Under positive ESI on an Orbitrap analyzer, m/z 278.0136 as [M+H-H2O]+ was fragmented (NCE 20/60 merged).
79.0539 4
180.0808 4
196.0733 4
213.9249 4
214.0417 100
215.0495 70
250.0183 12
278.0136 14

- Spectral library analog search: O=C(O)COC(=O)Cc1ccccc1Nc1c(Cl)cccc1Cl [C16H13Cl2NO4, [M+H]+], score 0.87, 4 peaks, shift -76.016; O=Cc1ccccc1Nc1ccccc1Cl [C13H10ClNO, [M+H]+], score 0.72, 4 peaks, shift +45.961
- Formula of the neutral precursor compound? C14H11Cl2NO2
- Which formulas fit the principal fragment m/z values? 250.0183 C13H10Cl2N+; 215.0495 C13H10ClN+; 214.0417 C13H9ClN+
- Neutral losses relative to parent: CO (carbon monoxide) to 250.0183
- State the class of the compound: Benzenoids > Benzene and substituted derivatives > Halobenzenes
- What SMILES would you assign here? O=C(O)Cc1ccccc1Nc1c(Cl)cccc1Cl
- Structure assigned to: diclofenac
